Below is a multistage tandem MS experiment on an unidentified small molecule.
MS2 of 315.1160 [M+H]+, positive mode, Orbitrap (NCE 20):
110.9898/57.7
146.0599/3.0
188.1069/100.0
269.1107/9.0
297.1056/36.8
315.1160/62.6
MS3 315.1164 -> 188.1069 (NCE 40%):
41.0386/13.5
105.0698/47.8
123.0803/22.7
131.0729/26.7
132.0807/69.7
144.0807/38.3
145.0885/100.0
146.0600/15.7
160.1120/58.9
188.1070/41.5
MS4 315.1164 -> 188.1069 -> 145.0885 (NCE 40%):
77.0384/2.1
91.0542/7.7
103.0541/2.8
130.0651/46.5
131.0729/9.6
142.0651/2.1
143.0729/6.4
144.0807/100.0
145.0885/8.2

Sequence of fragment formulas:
C17H19N2O2S+ -(C5H5NOS)-> C12H14NO+ -(C2H3O)-> C10H11N+
formula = C17H18N2O2S
smiles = Cc1cc(C)cc(N2CCC(NC(=O)c3cccs3)C2=O)c1
